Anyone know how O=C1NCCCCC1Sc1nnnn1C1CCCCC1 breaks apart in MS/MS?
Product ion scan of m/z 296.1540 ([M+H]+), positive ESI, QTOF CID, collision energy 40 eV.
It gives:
over 30%: [144.049 [C6H10NOS+] 116.054 [C5H10NS+] 101.043 [C5H9S+]]
5 to 30%: [214.076 [C7H12N5OS+] 130.069 128.053 [C6H10NS+] 113.084 112.076 [C6H10NO+] 99.027 [C5H7S+] 98.061 [C5H8NO+] 96.082 [C6H10N+] 87.027 [C4H7S+] 84.081 [C5H10N+] 83.086 [C6H11+] 83.073 [C5H9N+] 82.066 [C5H8N+] 73.011 [C3H5S+] 70.065 [C4H8N+] 69.070 [C5H9+] 67.055 [C5H7+]]
Collision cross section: 168.8
